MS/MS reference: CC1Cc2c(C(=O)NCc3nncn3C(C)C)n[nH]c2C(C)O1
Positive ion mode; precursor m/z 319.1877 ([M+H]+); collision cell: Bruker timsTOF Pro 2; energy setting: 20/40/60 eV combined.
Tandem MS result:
77.040,3
82.041,3
99.067,5
135.056,60
141.115,10
161.072,3
178.099,9
179.083,100
241.121,3
259.131,18
277.142,47
319.188,99
